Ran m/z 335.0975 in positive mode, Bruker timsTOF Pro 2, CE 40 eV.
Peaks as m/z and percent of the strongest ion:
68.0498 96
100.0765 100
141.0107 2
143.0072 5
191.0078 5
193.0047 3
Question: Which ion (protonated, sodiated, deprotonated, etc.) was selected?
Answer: [M+H]+
Question: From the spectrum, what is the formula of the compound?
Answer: C14H17ClF2N2O3
Question: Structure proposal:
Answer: FC(F)Oc1ccc(Cl)cc1CNC(=O)C1CC(OC)CN1
